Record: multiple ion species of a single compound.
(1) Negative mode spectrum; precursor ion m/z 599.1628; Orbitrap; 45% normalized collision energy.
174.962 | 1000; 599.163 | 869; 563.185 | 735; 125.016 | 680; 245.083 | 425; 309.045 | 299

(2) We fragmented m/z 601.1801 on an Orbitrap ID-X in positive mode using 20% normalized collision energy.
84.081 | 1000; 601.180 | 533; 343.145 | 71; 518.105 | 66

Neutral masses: 600.1701 from 599.1628 as [M-H]-, 600.1728 from 601.1801 as [M+H]+.
Question: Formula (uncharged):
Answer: C31H29ClN6O3S
Question: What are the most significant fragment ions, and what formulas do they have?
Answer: from the [M-H]- precursor, 563.185 C31H27N6O3S-, 174.962 C6H4ClO2S-
Question: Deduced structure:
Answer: Cc1ccc2c(NS(=O)(=O)c3ccccc3Cl)cccc2c1Oc1ncccc1-c1ccnc(NC2CCCNC2)n1
Question: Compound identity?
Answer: Kira8
